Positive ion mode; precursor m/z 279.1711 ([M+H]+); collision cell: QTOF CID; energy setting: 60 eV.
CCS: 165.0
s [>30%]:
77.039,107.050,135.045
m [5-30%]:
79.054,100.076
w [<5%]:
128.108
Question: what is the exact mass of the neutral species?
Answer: 278.1630
Question: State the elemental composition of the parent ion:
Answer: C15H23N2O3+
Question: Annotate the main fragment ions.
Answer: 135.045 C8H7O2+; 107.050 C7H7O+; 77.039 C6H5+
Question: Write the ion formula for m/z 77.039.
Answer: C6H5+
Question: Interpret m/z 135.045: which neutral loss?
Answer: C7H16N2O
Question: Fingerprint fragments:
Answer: 100.076 = methylene-morpholinium, 77.039 = phenyl
Question: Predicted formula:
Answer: C15H22N2O3
Question: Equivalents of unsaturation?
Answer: 6
Question: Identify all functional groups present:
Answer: amide, phenol, tertiary amine, benzene ring, morpholine
Question: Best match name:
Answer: 2-hydroxy-5-methyl-N-[3-(morpholin-4-yl)propyl]benzamide
Question: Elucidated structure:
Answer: Cc1ccc(O)c(C(=O)NCCCN2CCOCC2)c1
